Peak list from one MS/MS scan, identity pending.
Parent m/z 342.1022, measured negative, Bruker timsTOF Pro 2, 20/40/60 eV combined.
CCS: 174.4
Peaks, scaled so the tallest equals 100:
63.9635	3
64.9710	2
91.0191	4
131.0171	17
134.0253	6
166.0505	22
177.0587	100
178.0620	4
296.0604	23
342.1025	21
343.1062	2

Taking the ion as [M-H]-, the neutral mass is 342.1022 + 1.0073 = 343.1095 Da.
Taking C15H21NO6S from the 70 candidates at 10 ppm (+1.5 ppm error, RDBE 6).
MS2 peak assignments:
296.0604 C13H14NO5S-, loss of ethanol (C2H6O)
177.0587 C7H13O3S-, loss of C8H7NO3
166.0505 C8H8NO3-, loss of C7H12O3S
134.0253 C7H4NO2-, loss of C8H16O4S
131.0171 C5H7O2S-, loss of C10H13NO4
91.0191 C6H3O-, loss of C9H17NO5S
Matched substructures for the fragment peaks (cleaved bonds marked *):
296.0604 *C(CS(=O)(=O)Nc1c(O)cccc1C(=O)OC)C1CC1
177.0587 *S(=O)(=O)CC(OCC)C1CC1
166.0505 *Nc1c(O)cccc1C(=O)OC
134.0253 *Nc1c(O)cccc1C(*)=O
Identified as methyl 2-(2-cyclopropyl-2-ethoxyethanesulfonamido)-3-hydroxybenzoate (C15H21NO6S); SMILES: CCOC(CS(=O)(=O)Nc1c(O)cccc1C(=O)OC)C1CC1
